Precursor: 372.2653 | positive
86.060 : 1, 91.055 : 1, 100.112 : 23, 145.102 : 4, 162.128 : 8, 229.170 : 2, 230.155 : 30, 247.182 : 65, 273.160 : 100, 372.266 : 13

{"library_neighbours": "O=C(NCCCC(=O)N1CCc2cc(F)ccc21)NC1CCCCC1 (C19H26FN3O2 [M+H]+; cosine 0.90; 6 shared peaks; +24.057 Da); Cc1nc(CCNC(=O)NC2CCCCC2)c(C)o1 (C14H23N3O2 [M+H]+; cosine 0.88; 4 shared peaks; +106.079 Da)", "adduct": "[M+H]+", "formula": "C22H33N3O2", "fragments": "273.160 C16H21N2O2+; 247.182 C15H23N2O+; 230.155 C15H20NO+", "rdbe": "8", "groups": "amide; urea; benzene ring", "smiles": "O=C(CCCNC(=O)NC1CCCCC1)NCC1(c2ccccc2)CCC1", "instrument": "Bruker timsTOF Pro 2", "collision_energy": "20 eV", "ccs": "203.1"}
